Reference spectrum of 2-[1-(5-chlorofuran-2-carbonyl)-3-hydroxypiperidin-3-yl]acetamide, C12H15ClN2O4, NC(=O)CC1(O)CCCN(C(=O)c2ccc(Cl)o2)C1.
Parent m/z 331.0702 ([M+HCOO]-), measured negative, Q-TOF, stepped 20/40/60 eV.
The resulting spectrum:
+++ (> 30 %): 285.0647 [C12H14ClN2O4-] 226.0281 [C10H9ClNO3-]
++ (5–30 %): 190.0517 [C10H8NO3-]
CCS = 171.6
